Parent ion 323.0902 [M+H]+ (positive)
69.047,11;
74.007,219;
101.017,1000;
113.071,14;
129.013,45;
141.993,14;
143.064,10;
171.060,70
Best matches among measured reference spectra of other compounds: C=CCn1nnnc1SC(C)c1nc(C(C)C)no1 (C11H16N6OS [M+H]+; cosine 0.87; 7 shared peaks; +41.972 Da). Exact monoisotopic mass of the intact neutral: 322.0824. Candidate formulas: C14H14F4O4 (+0.3 ppm), C11H18N2O7S (-1.7 ppm), C10H13F3N6OS (+1.7 ppm), C12H16F2N2O4S (+9.4 ppm); 82 CHNOPSFCl formulas within 10 ppm. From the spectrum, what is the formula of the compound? C10H13F3N6OS. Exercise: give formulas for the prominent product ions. 129.013 C4H5N2OS+. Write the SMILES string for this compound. CC(C)c1noc(C(C)Sc2nnnn2CC(F)(F)F)n1. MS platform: Bruker timsTOF Pro 2. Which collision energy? 40 eV. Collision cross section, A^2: 163.8.
